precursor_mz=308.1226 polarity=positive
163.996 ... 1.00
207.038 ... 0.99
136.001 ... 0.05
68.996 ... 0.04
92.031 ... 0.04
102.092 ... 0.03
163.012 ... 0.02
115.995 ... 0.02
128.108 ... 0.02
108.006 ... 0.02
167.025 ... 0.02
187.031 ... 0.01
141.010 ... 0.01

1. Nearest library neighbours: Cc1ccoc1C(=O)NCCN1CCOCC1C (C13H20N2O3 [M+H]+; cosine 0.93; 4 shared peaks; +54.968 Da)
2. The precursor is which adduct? [M+H]+
3. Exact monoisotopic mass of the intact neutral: 307.1144
4. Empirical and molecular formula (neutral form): C12H16F3N3O3
5. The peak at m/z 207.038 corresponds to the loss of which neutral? C5H11NO
6. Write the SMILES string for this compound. CC1COCCN1CCNC(=O)c1conc1C(F)(F)F
7. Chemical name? N-[2-(3-methylmorpholin-4-yl)ethyl]-3-(trifluoromethyl)-1,2-oxazole-4-carboxamide
8. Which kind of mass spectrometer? Bruker timsTOF Pro 2
9. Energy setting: 40 eV
10. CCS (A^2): 162.1
